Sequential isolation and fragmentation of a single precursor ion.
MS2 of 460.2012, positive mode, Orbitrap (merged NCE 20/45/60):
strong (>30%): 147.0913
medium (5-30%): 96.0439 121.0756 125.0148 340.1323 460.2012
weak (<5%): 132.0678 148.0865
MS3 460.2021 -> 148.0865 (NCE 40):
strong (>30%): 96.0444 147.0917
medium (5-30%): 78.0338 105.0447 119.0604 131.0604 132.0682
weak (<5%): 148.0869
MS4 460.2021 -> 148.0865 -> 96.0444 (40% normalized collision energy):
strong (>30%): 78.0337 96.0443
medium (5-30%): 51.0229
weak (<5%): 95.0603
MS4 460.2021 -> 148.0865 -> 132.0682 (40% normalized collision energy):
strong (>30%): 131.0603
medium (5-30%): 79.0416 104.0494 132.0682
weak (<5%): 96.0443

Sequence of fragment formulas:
C25H27ClN7+ -(C17H17ClN4)-> C8H10N3+ -(H2N)-> C8H8N2+
Adduct	[M+H]+
Formula	C25H26ClN7
Class	Diazinanes / Piperazines
Name	1-{2-[(4-CHLOROPHENYL)METHYL]-5H,6H,7H,8H-[1,2,4]TRIAZOLO[3,2-B]QUINAZOLIN-9-YL}-4-(PYRIDIN-2-YL)PIPERAZINE
Smiles	Clc1ccc(Cc2nc3nc4c(c(N5CCN(c6ccccn6)CC5)n3n2)CCCC4)cc1
